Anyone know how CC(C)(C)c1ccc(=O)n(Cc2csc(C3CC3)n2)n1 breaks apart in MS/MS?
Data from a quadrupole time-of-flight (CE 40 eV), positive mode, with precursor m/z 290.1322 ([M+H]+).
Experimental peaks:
strong (>30%): m/z 138.0378 [C7H8NS+]
medium (5-30%): m/z 140.0340 70.9951 68.0497
CCS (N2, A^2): 169.7
